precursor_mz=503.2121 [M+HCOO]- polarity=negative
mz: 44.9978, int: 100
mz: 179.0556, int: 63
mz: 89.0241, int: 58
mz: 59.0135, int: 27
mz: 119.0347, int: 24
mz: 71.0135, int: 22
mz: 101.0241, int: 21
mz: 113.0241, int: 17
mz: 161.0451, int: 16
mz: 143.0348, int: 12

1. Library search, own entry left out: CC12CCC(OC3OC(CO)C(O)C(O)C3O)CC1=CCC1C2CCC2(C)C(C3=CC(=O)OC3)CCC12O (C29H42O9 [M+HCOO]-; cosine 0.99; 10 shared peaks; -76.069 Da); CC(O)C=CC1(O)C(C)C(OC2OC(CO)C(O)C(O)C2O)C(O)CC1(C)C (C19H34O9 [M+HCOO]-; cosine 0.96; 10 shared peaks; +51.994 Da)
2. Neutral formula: C22H34O10
3. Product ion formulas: 179.0556 C6H11O6-; 89.0241 C3H5O3-; 44.9978 CHO2-
4. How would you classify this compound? Prenol lipids
5. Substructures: ester, ketone, alcohol, methoxy, glycoside
6. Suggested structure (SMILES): C=C(C(=O)OC)C1CCC2(C)C(OC3OC(CO)C(O)C(O)C3O)CC(=O)C(C)C2C1O
7. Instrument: Orbitrap ID-X
8. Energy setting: NCE 20%
